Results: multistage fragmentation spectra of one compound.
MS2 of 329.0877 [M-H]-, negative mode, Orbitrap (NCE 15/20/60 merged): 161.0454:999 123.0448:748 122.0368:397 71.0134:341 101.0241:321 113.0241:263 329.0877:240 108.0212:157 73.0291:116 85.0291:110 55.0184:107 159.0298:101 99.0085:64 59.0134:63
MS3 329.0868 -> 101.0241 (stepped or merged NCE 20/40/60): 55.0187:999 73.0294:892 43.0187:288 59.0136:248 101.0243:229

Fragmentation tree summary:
C14H17O9- -(C10H12O6)-> C4H5O3-
1. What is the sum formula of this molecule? C14H18O9
2. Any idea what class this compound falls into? Organooxygen compounds / Carbohydrates and carbohydrate conjugates
3. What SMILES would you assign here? O=C(O)Cc1cc(O)ccc1OC1OC(CO)C(O)C(O)C1O
4. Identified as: Phaseoloidin
5. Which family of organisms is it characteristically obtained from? Fabaceae
